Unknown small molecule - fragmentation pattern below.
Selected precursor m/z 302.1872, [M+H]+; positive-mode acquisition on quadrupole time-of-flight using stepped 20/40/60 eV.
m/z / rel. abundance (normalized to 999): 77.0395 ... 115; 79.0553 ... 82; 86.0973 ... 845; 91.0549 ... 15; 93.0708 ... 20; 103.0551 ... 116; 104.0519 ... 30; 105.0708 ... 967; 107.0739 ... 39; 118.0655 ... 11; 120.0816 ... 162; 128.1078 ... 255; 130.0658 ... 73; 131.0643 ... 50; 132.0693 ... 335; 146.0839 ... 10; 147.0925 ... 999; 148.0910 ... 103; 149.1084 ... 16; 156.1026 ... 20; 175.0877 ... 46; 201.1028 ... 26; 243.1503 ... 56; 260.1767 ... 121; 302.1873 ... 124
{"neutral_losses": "C2H2O (ketene) to 260.1767", "formula": "C17H23N3O2", "smiles": "CC(=O)NC(CC(C)C)c1nc(Cc2ccccc2C)no1", "name": "N-[(1S)-3-methyl-1-{3-[(2-methylphenyl)methyl]-1,2,4-oxadiazol-5-yl}butyl]acetamide"}
